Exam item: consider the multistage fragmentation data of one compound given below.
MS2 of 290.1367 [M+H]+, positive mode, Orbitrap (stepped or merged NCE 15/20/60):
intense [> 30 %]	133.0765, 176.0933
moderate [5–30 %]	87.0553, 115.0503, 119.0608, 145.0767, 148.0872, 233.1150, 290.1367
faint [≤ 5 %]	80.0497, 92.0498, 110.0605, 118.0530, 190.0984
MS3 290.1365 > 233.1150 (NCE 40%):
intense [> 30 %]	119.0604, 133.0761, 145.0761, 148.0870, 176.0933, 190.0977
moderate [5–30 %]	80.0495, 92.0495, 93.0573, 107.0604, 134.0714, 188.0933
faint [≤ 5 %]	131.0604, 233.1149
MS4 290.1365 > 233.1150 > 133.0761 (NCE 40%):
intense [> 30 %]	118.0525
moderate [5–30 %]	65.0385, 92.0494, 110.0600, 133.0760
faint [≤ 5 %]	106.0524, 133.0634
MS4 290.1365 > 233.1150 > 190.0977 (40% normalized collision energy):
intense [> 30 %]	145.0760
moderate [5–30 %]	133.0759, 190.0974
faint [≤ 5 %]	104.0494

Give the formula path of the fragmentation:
C12H16N7O2+ -(C2H3NO)-> C10H13N6O+ -(C2H4N4O)-> C8H9N2+
C12H16N7O2+ -(C2H3NO)-> C10H13N6O+ -(HN3)-> C10H12N3O+
{"formula": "C12H15N7O2", "smiles": "Cn1nnnc1-c1cccc(NC(=O)CNC(=O)CN)c1"}
